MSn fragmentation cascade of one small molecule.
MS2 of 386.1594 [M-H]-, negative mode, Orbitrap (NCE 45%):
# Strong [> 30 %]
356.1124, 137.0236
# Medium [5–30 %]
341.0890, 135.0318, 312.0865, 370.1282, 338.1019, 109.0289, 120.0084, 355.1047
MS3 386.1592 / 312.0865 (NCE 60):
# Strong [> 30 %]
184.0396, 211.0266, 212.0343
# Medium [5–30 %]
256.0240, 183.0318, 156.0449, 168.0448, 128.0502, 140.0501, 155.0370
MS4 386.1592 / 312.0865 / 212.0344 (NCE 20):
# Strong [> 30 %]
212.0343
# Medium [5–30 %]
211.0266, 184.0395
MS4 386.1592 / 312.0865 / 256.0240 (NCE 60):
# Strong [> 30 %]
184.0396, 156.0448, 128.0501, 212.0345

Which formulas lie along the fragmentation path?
C21H24NO6-, minus C4H10O gives C17H14NO5-, minus C4H8 gives C13H6NO5-
1. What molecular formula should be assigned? C21H25NO6
2. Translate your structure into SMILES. COc1cc(C(=O)Nc2ccc(C(=O)OCC(C)C)cc2)cc(OC)c1OC
